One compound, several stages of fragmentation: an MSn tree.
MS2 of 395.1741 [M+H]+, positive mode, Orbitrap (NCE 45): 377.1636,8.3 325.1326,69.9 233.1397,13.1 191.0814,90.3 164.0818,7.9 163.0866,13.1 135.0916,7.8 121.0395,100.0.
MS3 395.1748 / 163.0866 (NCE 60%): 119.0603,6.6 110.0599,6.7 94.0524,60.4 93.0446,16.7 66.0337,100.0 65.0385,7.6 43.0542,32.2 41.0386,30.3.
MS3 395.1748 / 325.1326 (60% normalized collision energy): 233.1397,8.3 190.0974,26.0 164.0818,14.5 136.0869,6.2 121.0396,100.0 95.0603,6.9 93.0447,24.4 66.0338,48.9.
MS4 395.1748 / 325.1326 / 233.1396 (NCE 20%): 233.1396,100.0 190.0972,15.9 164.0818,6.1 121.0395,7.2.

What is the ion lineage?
C18H27N4O4S+, minus C9H16N2O3S gives C9H11N2O+
C18H27N4O4S+, minus C4H6O gives C14H21N4O3S+, minus C2H4O2S gives C12H17N4O+
- Molecular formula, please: C18H26N4O4S
- Connectivity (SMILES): CC(C)C(=O)Nc1cc(C(=O)N2CCN(C3CCS(=O)(=O)C3)CC2)ccn1
